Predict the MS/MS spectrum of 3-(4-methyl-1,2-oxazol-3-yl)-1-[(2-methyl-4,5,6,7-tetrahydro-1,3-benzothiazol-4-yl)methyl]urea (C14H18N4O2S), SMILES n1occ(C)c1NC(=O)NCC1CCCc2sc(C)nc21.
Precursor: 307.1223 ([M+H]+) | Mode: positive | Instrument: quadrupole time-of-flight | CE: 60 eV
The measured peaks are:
    69.0085  22 [C2HN2O+]
    81.0702  26
    91.0544  100
    97.0109  42 [C5H5S+]
    125.0418  50 [C7H9S+]
    126.0395  19
    150.0377  14 [C8H8NS+]
    166.0694  43 [C9H12NS+]
